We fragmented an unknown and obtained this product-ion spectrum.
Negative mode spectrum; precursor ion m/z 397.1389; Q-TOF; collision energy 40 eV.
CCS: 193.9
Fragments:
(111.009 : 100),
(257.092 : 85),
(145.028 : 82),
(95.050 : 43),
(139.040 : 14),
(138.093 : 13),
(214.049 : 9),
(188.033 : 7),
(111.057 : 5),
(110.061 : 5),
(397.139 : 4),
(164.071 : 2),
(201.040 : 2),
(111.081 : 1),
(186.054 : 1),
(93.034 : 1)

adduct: [M-H]-
formula: C19H21F3N2O4
smiles: c1cc(C(=O)N2CCN(C(=O)CC3(C(=O)O)CCC3)CC2)ccc1C(F)(F)F
